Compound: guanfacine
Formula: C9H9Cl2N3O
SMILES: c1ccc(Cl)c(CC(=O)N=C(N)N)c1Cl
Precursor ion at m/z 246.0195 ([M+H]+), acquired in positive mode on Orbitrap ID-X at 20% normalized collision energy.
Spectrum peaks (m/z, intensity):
43.0290:20 60.0554:999 61.0395:31 158.9761:102 203.9976:56 246.0193:312
